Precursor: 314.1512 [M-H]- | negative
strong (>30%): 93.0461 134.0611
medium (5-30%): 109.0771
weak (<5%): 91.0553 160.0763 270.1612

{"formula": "C17H21N3O3", "precursor_ion": "C17H20N3O3-", "fragments": "134.0611 C8H8NO-, 109.0771 C6H9N2-, 93.0461 C5H5N2-", "smiles": "Cc1cc(C(=O)O)cc(C(=O)NC(C)c2cnn(C(C)C)c2)c1", "instrument": "Bruker timsTOF Pro 2", "collision_energy": "40 eV", "ccs": "185.1"}
